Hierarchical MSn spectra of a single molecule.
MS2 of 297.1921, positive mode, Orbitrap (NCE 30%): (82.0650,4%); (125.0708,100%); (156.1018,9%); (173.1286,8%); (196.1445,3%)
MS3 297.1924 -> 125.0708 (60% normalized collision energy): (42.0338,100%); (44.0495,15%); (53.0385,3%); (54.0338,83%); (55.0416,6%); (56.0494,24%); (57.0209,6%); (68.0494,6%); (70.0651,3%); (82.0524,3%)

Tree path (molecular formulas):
C14H25N4O3+ -(C8H16N2O2)-> C6H9N2O+
- What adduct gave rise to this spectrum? [M+H]+
- Predicted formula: C14H24N4O3
- Assigned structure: CON1CCC(CC(=O)NC(C)c2nn(C)cc2O)CC1
